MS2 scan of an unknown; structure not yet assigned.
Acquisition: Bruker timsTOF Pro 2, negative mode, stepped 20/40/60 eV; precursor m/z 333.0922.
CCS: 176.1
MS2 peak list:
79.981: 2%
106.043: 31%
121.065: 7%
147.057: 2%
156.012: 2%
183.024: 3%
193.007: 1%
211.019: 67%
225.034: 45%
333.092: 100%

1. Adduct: [M-H]-
2. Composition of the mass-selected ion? C16H17N2O4S-
3. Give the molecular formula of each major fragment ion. 225.034 C9H9N2O3S-; 211.019 C8H7N2O3S-; 121.065 C8H9O-; 106.043 C7H6O-
4. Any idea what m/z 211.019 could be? C8H7N2O3S-
5. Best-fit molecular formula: C16H18N2O4S
6. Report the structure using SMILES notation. COc1cccc(CC(=O)NCc2cccc(S(N)(=O)=O)c2)c1
